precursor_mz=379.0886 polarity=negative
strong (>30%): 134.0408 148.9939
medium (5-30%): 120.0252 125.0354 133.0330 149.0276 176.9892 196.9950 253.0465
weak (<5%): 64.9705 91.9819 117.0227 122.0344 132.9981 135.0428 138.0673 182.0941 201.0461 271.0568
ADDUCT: [M-H]-
NEUTRAL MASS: 380.0955
FORMULA: C16H17FN4O4S
FRAGMENTS: 253.0465 C11H10FN2O2S-; 149.0276 C5H9O3S-; 134.0408 C8H5FN-; 133.0330 C5H9O2S-; 125.0354 C5H5N2O2-; 120.0252 C7H3FN-
RDBE: 10
SMILES: Cc1noc(C2CN(S(=O)(=O)Cc3ccc(F)cc3C#N)CC(C)O2)n1
INSTRUMENT: Bruker timsTOF Pro 2
COLLISION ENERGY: 40 eV
CCS: 187.9
